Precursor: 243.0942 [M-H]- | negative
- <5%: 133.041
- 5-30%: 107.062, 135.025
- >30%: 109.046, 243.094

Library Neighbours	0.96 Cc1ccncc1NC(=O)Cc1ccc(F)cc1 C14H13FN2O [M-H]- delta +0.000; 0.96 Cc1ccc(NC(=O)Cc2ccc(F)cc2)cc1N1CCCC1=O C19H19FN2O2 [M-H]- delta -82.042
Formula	C14H13FN2O
Name	2-(4-fluorophenyl)-N-(2-methylpyridin-3-yl)acetamide
Smiles	Cc1ncccc1NC(=O)Cc1ccc(F)cc1
Instrument	Bruker timsTOF Pro 2
Collision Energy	20/40/60 eV combined
Ccs	156.2
